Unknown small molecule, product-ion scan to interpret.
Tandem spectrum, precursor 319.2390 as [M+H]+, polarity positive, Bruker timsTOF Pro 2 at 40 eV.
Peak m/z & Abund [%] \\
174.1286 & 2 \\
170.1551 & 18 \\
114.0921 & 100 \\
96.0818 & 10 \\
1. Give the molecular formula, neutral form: C19H30N2O2
2. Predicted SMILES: CCc1ccc(NC(=O)C(C)N2CCC(OC(C)(C)C)C2)cc1
